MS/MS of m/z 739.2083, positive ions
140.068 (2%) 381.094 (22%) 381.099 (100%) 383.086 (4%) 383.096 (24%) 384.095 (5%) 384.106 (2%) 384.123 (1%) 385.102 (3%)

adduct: [2M+Na]+
formula: C19H19ClN2O3
smiles: COc1cccc(C(=O)N2CCN(C(=O)c3ccccc3Cl)CC2)c1
name: 1-(2-chlorobenzoyl)-4-(3-methoxybenzoyl)piperazine
instrument: Bruker timsTOF Pro 2
collision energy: 20 eV
ccs: 261.0
